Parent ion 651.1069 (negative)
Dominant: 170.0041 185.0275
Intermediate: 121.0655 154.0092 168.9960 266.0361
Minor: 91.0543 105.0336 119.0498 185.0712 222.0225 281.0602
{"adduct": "[2M-H]-", "formula": "C13H14N2O6S", "fragments": "185.0275 C8H9O3S-; 168.9960 C7H5O3S-; 121.0655 C8H9O-", "name": "2-{4-methoxy-3-[(5-methyl-1,2-oxazol-4-yl)sulfamoyl]phenyl}acetic acid", "smiles": "c1(C)oncc1NS(=O)(=O)c1cc(CC(=O)O)ccc1OC", "instrument": "Bruker timsTOF Pro 2", "collision_energy": "60 eV", "ccs": "240.4"}
